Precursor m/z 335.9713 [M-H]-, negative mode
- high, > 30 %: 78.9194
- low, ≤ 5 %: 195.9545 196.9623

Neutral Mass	336.9784
Formula	C11H13BrFNO3S
Fragments	78.9194 Br-
Smiles	O=S(=O)(NCCCF)c1cc(Br)cc2c1OCC2
Name	5-bromo-N-(3-fluoropropyl)-2,3-dihydro-1-benzofuran-7-sulfonamide
Instrument	Bruker timsTOF Pro 2
Collision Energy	60 eV
Ccs	165.3
